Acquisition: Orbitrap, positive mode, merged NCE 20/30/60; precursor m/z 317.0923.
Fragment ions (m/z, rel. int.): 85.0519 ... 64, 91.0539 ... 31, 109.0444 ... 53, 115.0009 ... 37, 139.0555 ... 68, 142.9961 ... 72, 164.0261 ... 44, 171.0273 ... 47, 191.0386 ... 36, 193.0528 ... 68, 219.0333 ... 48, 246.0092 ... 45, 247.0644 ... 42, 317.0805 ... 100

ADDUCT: [M+H]+
PRECURSOR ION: C14H14ClN6O+
FORMULA: C14H13ClN6O
RDBE: 11
GROUPS: amide, benzene ring, aryl chloride
SMILES: O=C(CCn1cnnn1)Nc1cc(-n2cccc2)ccc1Cl
